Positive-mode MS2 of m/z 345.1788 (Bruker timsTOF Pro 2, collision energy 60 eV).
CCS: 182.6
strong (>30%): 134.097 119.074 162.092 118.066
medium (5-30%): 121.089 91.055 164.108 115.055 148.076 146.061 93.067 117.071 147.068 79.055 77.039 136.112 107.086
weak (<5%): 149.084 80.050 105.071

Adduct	[M+H]+
Candidate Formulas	C17H23F3N2O2 (+1.0 ppm), C9H26Cl2N10 (-1.1 ppm), C17H26F2N2OS (-5.4 ppm); 50 CHNOPSFCl formulas within 10 ppm
Formula	C17H23F3N2O2
Fragments	148.076 C9H10NO+, 117.071 C6H10FO+, 115.055 C6H8FO+
Groups	amide; alcohol; pyridine; piperidine; trifluoromethyl
Smiles	Cc1nc(C(C)C)ccc1C(=O)N1CCC(CO)(C(F)(F)F)CC1
